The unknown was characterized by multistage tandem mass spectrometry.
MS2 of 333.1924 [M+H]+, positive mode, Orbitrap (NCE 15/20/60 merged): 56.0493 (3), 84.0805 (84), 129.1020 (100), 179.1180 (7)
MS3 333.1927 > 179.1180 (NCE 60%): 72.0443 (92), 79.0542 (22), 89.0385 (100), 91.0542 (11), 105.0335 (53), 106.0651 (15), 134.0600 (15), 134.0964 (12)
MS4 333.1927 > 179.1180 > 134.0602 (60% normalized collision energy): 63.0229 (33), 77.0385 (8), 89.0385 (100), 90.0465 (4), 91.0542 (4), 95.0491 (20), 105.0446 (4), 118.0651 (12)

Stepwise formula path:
C17H25N4O3+ -(C7H10N2O2)-> C10H15N2O+ -(C2H7N)-> C8H8NO+
Which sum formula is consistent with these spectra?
C17H24N4O3
Give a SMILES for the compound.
CN(C)C(=O)c1ccc(CNC(=O)NC2CCCCNC2=O)cc1
